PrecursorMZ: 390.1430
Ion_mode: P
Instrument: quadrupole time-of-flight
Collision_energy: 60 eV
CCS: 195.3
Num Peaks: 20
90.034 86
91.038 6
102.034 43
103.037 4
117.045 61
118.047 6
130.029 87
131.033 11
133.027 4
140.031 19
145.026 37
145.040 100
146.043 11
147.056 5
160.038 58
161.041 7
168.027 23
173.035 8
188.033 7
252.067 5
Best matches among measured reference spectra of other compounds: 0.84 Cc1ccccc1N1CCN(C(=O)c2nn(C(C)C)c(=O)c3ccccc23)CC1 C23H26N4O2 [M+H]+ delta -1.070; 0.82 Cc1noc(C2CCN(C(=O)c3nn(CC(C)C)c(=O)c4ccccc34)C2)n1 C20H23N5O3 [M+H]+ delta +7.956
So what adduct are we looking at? [M+H]+
Formula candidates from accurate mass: C15H24FN5O2S2 (+0.5 ppm), C20H18F3N3O2 (+1.6 ppm), C17H20ClN7O2 (-2.5 ppm), C15H16F5N7 (-7.7 ppm); 117 CHNOPSFCl formulas within 10 ppm
Molecular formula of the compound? C20H18F3N3O2
Elemental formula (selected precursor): C20H19F3N3O2+
Which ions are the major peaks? 160.038 C7H5F3N+, 130.029 C8H4NO+, 90.034 C6H4N+
Structural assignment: CCCCn1nc(C(=O)Nc2cccc(C(F)(F)F)c2)c2ccccc2c1=O
